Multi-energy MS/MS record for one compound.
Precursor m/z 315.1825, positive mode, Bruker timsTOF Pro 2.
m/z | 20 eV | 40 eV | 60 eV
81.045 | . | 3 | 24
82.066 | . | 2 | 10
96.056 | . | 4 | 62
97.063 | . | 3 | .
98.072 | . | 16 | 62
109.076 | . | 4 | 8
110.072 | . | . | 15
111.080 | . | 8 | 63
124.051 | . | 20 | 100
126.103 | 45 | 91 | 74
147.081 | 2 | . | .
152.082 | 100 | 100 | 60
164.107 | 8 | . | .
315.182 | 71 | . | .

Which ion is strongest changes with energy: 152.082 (C7H10N3O+) at the low end, 124.051 (C5H6N3O+) at the high end.
Question: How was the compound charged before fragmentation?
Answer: [M+H]+
Question: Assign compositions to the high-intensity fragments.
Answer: 152.082 C7H10N3O+; 126.103 C6H12N3+; 124.051 C5H6N3O+; 110.072 C5H8N3+; 98.072 C4H8N3+; 96.056 C4H6N3+; 81.045 C4H5N2+
Question: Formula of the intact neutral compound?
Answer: C17H22N4O2
Question: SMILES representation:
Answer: CCc1cc(NC(=O)NC2CCOC2c2ccccc2)n(C)n1
